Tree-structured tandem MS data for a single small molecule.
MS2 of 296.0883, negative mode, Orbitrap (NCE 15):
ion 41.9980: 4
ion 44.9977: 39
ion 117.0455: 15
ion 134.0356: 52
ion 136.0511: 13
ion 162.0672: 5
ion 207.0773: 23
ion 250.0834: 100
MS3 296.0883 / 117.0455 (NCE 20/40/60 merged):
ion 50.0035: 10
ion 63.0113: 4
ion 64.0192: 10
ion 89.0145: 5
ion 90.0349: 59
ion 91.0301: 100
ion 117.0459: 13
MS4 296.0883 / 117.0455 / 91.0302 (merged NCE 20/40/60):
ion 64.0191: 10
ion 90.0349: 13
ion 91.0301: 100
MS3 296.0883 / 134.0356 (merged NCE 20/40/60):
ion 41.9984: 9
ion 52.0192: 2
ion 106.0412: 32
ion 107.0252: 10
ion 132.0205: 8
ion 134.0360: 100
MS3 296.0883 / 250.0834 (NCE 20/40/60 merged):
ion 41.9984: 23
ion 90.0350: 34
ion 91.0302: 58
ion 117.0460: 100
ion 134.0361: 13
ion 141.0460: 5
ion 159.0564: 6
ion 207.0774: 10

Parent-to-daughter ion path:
C12H14N3O6-, minus C5H9NO6 gives C7H5N2-, minus C2H2 gives C5H3N2-
C12H14N3O6-, minus C6H10O5 gives C6H4N3O-
C12H14N3O6-, minus CH2O2 gives C11H12N3O4-
Adduct: [M+HCOO]-
Formula: C11H13N3O4
Name: 5-Ethynyl-2'-deoxycytidine
Smiles: n1c(N)c(C#C)cn(C2CC(O)C(CO)O2)c1=O
